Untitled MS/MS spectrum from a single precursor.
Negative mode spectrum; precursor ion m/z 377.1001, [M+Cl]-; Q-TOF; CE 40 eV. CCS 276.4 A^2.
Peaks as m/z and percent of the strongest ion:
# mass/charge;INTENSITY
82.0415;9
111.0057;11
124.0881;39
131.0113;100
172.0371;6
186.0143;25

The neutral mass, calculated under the [M+Cl]- assumption, is 377.1001 - 34.9694 = 342.1307 Da.
Of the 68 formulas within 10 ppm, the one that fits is C15H17F3N4O2 (+1.0 ppm, RDBE 8).
With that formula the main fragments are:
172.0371 C8H5F3N-, loss of C7H12ClN3O2
131.0113 C6H2F3-, loss of C9H15ClN4O2
124.0881 C6H10N3-, loss of C9H7ClF3NO2
111.0057 C6HF2-, loss of C9H16ClFN4O2
82.0415 C3H4N3-, loss of C12H13ClF3NO2
Answer: C15H17F3N4O2, CC(C)n1nccc1NC(=O)NC(CO)c1cc(F)c(F)c(F)c1
